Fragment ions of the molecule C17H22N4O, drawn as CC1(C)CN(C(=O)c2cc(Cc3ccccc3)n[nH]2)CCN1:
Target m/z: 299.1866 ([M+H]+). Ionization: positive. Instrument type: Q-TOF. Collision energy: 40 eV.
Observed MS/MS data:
79.0185/0.041[C5H3O+] 91.0547/0.022[C7H7+] 106.0405/0.102[C5H4N3+] 107.0249/0.023[C5H3N2O+] 150.0667/0.021[C7H8N3O+] 184.0876/1.000[C11H10N3+] 185.0716/0.693[C11H9N2O+] 228.1136/0.410[C13H14N3O+] 282.1609/0.083[C17H20N3O+]
Ion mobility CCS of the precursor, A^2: 179.6
